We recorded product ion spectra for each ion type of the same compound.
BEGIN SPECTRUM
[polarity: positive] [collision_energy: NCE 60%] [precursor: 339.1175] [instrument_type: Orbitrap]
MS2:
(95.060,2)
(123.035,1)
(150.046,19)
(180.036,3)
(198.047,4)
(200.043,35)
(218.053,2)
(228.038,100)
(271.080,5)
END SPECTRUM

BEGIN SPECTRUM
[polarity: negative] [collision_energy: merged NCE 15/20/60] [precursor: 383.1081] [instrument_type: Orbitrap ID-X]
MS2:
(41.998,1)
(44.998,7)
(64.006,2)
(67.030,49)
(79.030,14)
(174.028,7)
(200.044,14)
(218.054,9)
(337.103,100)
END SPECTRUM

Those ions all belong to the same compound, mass 338.1102 from 339.1175 as [M+H]+; 338.1099 from 383.1081 as [M+HCOO]-.
Question: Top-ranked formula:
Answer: C14H13F3N6O
Question: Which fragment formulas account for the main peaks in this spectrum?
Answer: from the [M+H]+ precursor, 271.080 C11H10F3N4O+, 228.038 C9H5F3N3O+, 200.043 C8H5F3N3+, 180.036 C8H4F2N3+
Question: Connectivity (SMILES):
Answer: Cn1nc(C(F)(F)F)c2cc(C(=O)NCCn3cccn3)cnc21
